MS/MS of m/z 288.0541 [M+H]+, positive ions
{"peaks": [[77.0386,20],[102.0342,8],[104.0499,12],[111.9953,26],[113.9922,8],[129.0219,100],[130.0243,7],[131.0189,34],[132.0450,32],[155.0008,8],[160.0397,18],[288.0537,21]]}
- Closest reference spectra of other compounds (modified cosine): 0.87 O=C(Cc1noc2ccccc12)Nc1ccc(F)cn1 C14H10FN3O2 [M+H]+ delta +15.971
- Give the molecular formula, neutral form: C14H10ClN3O2
- Precursor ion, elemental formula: C14H11ClN3O2+
- MS2 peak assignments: 132.0450 C8H6NO+; 129.0219 C5H6ClN2+; 111.9953 C5H3ClN+
- What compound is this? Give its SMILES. O=C(Cc1noc2ccccc12)Nc1ccc(Cl)cn1
- State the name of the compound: 2-(1,2-benzoxazol-3-yl)-N-(5-chloropyridin-2-yl)acetamide
- Instrument: Bruker timsTOF Pro 2
- Collision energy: stepped 20/40/60 eV
- CCS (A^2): 162.8
